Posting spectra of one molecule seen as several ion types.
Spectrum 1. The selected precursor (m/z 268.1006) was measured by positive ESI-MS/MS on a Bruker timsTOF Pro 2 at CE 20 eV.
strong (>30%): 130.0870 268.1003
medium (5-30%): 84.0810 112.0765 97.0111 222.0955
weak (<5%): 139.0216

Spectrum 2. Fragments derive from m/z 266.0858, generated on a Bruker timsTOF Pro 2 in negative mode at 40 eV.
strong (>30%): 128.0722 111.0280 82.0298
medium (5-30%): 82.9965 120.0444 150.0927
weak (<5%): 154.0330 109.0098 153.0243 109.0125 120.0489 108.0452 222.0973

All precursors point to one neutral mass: 267.0933 from 268.1006 as [M+H]+; 267.0931 from 266.0858 as [M-H]-.
Formula	C13H17NO3S
Fragments	from the [M-H]- precursor, 128.0722 C6H10NO2-; 120.0444 C7H6NO-; 111.0280 C6H7S-; 82.9965 C4H3S-; 82.0298 C4H4NO-
Smiles	CC1(C(=O)O)CCN(C(=O)CCc2cccs2)C1
Name	3-methyl-1-[3-(thiophen-2-yl)propanoyl]pyrrolidine-3-carboxylic acid
